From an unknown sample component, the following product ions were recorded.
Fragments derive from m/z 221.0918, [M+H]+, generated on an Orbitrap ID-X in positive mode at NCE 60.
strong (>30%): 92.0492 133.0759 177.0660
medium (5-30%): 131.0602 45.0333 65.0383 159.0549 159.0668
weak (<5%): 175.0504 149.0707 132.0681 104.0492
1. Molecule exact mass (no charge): 220.0848
2. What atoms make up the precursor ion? C11H13N2O3+
3. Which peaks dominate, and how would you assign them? 177.0660 C9H9N2O2+; 175.0504 C9H7N2O2+; 159.0549 C9H7N2O+; 149.0707 C8H9N2O+; 133.0759 C8H9N2+; 131.0602 C8H7N2+; 45.0333 C2H5O+
4. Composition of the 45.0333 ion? C2H5O+
5. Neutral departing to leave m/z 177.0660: C2H4O
6. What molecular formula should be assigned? C11H12N2O3
7. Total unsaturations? 7
8. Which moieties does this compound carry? carboxylic acid, alcohol, benzene ring, imidazole
9. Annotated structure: n1c(C)n(CCO)c2ccc(C(=O)O)cc12
